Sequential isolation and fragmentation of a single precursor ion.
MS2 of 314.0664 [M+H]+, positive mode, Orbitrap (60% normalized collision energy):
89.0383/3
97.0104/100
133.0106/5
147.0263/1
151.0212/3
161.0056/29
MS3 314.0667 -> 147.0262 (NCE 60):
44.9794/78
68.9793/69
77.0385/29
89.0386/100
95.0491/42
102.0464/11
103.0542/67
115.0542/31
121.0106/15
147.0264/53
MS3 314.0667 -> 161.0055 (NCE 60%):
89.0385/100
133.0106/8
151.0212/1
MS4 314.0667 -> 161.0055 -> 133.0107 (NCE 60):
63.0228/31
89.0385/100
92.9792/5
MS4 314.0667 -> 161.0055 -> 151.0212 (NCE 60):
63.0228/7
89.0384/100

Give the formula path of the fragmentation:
C17H16NOS2+ -(C8H11NS)-> C9H5OS+ -(CO)-> C8H5S+
Question: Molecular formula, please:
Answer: C17H15NOS2
Question: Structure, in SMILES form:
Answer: O=C(c1cc2ccccc2s1)N(Cc1ccsc1)C1CC1
